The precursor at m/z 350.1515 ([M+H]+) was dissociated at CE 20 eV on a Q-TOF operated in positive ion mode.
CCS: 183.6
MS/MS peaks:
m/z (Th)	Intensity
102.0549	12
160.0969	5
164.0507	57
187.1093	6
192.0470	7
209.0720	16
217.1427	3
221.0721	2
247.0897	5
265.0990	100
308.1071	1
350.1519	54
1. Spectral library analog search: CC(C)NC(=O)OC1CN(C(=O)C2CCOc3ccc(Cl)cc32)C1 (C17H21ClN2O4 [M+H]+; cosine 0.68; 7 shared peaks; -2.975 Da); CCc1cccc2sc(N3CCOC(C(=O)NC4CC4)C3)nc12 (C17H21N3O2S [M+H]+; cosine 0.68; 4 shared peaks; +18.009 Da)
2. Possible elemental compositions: C19H24ClNO3 (-0.7 ppm), C17H20FN3O4 (+1.3 ppm), C13H24F4NO3P (+3.5 ppm), C12H18F3N7O2 (-9.1 ppm); 62 CHNOPSFCl formulas within 10 ppm
3. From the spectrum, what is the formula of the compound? C17H20FN3O4
4. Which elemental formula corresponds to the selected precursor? C17H21FN3O4+
5. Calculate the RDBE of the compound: 9
6. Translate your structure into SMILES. CC(C)NC(=O)OC1CN(C(=O)C2CC(=O)Nc3cc(F)ccc32)C1
